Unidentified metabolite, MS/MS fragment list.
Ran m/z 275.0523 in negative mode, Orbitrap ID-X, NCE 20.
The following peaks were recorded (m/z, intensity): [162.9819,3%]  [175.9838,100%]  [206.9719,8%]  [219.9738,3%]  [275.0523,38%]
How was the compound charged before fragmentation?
[M-H]-
Neutral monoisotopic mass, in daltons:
276.0602
Interpret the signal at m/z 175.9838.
C5H6NO2S2-
MolecularFormula:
C10H16N2O3S2
Key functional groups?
amide, sulfonamide, thiophene
Tentative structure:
O=C(NC(C)CC)c1cc(S(N)(=O)=O)c(C)s1
